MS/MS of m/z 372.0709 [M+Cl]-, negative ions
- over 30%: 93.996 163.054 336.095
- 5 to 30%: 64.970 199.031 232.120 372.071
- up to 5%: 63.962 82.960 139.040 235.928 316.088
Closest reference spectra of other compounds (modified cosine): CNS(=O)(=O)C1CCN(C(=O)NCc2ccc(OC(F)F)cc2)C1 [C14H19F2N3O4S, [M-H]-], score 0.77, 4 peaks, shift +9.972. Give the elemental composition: C11H17F2N5O3S. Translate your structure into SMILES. CNS(=O)(=O)C1CCN(C(=O)Nc2cnn(C)c2C(F)F)C1. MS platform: Orbitrap ID-X. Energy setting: merged NCE 15/20/60.
